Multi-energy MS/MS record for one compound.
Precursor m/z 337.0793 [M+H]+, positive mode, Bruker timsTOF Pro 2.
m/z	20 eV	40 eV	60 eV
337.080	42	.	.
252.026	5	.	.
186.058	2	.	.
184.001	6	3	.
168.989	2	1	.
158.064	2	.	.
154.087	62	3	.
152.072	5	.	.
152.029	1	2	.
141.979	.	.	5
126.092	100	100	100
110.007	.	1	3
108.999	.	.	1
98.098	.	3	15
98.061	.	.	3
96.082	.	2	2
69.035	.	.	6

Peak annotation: 154.087 C8H12NO2+; 126.092 C7H12NO+; 98.098 C6H12N+. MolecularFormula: C14H16N4O2S2. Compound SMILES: CCC(C(=O)Nc1nc(-c2cccs2)ns1)N1CCCC1=O.
